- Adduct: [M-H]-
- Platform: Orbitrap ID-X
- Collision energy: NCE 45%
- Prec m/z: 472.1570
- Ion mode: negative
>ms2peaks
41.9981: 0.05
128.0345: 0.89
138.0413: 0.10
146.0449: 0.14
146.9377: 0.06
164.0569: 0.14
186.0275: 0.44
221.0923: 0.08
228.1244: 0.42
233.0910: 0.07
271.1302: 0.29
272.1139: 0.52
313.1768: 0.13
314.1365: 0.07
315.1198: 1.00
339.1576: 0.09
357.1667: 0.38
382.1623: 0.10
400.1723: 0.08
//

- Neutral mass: 473.1659
- Which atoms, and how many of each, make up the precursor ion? C20H22N7O7-
- Assigned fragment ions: 357.1667 C17H21N6O3-, 146.0449 C5H8NO4-, 128.0345 C5H6NO3-
- How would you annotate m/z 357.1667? C17H21N6O3-
- What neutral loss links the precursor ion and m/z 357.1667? C3HNO4
- Are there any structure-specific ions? 41.9981 = cyanate
- Which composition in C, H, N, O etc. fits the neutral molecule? C20H23N7O7
- Rings/DBs: 13
- Superclass/class: Pterins and derivatives
- NPClassifier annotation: Alkaloids; Pseudoalkaloids
- What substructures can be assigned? carboxylic acid, amide, aniline nitrogen, benzene ring, pyrimidine
- Canonical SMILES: Nc1nc(=O)c2c([nH]1)NCC(CNc1ccc(C(=O)NC(CCC(=O)O)C(=O)O)cc1)N2C=O
- Substance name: Calcium levofolinate
- Note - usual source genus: Homo
